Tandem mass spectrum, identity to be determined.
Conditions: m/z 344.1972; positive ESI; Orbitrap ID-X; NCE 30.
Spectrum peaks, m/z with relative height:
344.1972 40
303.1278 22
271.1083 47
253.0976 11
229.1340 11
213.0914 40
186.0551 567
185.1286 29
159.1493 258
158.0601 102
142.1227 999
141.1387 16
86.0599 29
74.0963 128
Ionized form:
[M+H]+
Write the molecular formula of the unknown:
C19H25N3O3
What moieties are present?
amide; benzene ring; pyridine
Output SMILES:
CCN(CC)C(=O)CCCNC(=O)Cc1cc2ccccc2c(=O)[nH]1
